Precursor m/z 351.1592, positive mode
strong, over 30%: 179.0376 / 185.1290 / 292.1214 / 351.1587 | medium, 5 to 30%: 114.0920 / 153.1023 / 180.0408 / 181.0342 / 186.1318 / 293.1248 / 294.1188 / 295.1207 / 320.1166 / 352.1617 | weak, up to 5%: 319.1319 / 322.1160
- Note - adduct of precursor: [M+H]+
- Exact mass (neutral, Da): 350.1510
- what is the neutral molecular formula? C17H23ClN4O2
- Formula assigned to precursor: C17H24ClN4O2+
- Suggested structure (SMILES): CNC(=O)C1(COC)CCCN1Cc1nc2ccc(Cl)cc2n1C
- Name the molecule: 1-[(6-chloro-1-methyl-1H-1,3-benzodiazol-2-yl)methyl]-2-(methoxymethyl)-N-methylpyrrolidine-2-carboxamide
- MS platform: Bruker timsTOF Pro 2
- CE: 20 eV
- CCS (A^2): 183.7
